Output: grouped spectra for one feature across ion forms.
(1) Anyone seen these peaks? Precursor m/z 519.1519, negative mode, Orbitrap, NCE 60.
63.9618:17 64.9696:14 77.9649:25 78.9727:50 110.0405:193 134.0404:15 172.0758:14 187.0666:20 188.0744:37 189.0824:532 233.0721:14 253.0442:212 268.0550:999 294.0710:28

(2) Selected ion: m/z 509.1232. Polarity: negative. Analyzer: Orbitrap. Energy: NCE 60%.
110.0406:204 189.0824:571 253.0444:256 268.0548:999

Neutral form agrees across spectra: 474.1537 from 519.1519 as [M+HCOO]-, 474.1538 from 509.1232 as [M+Cl]-.
formula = C23H24F2N4O3S
fragments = from the [M+Cl]- precursor, 110.0406 C6H5FN-
smiles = Cc1nn(-c2ccc(F)cc2)c(C)c1S(=O)(=O)N1CCC(C(=O)Nc2ccccc2F)CC1
